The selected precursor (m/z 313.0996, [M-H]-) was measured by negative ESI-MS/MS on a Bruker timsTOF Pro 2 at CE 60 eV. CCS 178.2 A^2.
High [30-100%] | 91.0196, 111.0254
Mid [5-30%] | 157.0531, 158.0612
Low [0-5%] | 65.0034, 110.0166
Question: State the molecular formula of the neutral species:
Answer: C17H15FN2O3
Question: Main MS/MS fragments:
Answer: 158.0612 C10H8NO-, 157.0531 C10H7NO-, 111.0254 C6H4FO-
Question: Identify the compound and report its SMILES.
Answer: CC(NC(=O)c1c(O)cccc1F)c1ccc2c(c1)CC(=O)N2
